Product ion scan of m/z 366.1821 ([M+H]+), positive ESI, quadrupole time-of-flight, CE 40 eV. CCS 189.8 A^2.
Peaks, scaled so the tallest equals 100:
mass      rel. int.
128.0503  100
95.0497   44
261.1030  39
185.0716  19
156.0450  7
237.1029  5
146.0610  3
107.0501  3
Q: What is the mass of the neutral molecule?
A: 365.1739
Q: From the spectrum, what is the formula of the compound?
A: C21H23N3O3
Q: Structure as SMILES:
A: Cc1ccc(C(CNC(=O)c2ccc3ccccc3n2)N2CCOCC2)o1
